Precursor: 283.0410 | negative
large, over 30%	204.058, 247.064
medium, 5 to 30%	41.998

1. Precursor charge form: [M+Cl]-
2. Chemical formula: C13H13ClN2O
3. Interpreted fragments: 247.064 C13H12ClN2O-; 204.058 C12H11ClN-; 41.998 CNO-
4. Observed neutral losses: ClH (hydrogen chloride) to 247.064
5. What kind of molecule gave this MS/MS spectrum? Indoles and derivatives / Carbazoles
6. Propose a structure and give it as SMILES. NC(=O)C1CCCc2c1[nH]c1ccc(Cl)cc21
7. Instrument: Orbitrap ID-X, MSn scans merged into one pseudo-MS2
8. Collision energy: NCE 15/20/40/60 merged
